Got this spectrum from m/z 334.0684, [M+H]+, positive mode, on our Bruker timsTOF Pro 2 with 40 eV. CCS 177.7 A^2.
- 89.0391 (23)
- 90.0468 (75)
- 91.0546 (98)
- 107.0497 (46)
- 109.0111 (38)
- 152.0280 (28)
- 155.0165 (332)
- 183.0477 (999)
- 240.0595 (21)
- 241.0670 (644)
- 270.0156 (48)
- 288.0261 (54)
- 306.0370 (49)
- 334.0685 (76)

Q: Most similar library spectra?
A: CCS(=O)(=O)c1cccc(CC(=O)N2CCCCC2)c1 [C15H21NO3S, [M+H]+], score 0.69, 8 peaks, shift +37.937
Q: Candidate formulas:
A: C23H11NS (-0.3 ppm), C15H15N3O2S2 (+1.7 ppm), C12H13F6NOS (-3.2 ppm), C9H20ClN3O4S2 (+8.2 ppm), C14H14ClF2NO4 (+9.6 ppm); 84 CHNOPSFCl formulas within 10 ppm
Q: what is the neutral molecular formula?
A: C15H15N3O2S2
Q: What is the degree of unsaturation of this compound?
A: 10
Q: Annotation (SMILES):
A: CCS(=O)(=O)c1cccc(CNc2ncnc3ccsc23)c1
